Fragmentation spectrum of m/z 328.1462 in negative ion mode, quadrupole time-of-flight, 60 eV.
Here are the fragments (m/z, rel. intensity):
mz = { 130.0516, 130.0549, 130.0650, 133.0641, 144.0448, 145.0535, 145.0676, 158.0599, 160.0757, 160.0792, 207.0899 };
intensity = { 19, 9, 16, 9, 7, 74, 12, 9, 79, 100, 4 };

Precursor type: [M-H]-
Assigned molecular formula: C18H20FN3O2
Structure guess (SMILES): CC(C)(C(=O)NCc1cccc(NC(N)=O)c1)c1ccccc1F
Structure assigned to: N-{[3-(carbamoylamino)phenyl]methyl}-2-(2-fluorophenyl)-2-methylpropanamide
